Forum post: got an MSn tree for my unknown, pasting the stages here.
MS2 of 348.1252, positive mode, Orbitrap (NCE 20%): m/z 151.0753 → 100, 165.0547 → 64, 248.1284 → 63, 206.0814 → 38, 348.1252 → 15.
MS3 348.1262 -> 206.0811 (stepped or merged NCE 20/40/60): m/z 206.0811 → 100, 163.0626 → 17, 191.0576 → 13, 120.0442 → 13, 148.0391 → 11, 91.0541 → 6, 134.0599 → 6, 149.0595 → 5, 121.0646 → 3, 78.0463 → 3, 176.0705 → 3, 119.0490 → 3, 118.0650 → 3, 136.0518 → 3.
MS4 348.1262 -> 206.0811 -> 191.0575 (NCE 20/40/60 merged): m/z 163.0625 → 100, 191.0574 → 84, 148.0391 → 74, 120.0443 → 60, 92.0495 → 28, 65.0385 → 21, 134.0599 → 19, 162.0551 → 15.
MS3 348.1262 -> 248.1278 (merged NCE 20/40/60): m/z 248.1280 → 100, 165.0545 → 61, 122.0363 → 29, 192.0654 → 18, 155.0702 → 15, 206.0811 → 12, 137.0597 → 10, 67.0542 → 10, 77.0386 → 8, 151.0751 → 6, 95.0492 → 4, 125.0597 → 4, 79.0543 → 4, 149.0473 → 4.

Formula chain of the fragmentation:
C18H22NO4S+ -(C7H10OS)-> C11H12NO3+ -(CH3)-> C10H9NO3+
C18H22NO4S+ -(C4H4OS)-> C14H18NO3+
1. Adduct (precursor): [M+H]+
2. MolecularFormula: C18H21NO4S
3. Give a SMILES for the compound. COc1cc(OC)cc(C(=O)N2CCC(Oc3ccsc3)CC2)c1
